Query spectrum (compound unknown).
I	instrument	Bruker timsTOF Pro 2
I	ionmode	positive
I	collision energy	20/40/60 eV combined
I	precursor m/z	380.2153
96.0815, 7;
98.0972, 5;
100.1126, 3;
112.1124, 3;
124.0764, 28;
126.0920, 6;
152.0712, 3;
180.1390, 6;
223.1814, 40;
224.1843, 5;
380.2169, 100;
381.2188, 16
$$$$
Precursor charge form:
[M+H]+
Which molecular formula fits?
C20H27F2N3O2
Write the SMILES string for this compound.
O=C(CN1CCC(C(=O)N2CCCCCC2)CC1)Nc1cc(F)ccc1F
